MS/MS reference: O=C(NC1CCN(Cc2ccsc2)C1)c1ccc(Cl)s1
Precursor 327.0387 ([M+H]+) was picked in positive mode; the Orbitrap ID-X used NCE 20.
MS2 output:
HIGH [30-100%]: m/z 327.038 [C14H16ClN2OS2+] 97.010 [C5H5S+]
MID [5-30%]: m/z 229.019 [C9H10ClN2OS+]
LOW [0-5%]: m/z 68.049 [C4H6N+] 113.070 [C5H9N2O+]
